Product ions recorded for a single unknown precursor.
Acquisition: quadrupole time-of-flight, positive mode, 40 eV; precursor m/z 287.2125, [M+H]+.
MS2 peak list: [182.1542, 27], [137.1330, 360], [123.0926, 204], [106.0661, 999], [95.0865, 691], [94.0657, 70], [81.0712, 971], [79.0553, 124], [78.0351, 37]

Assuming [M+H]+, what neutral mass results? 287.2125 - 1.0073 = 286.2052 Da.
8 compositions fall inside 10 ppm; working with C18H26N2O (+2.5 ppm; RDBE 7).
What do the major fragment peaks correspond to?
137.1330 C10H17+, loss of C8H10N2O
123.0926 C7H11N2+, loss of C11H16O
106.0661 C7H8N+, loss of C11H19NO
95.0865 C7H11+, loss of C11H16N2O
94.0657 C6H8N+, loss of C12H19NO
81.0712 C6H9+, loss of C12H18N2O
79.0553 C6H7+, loss of C12H20N2O
Fragment-to-structure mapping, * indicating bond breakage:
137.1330 *C1CCCC2CCCCC12
123.0926 *NCCc1ccccn1
106.0661 *CCc1ccccn1
95.0865 *CC1CCCCC1*
ID: O=C(NCCc1ccccn1)C1CCCC2CCCCC21  FORMULA: C18H26N2O
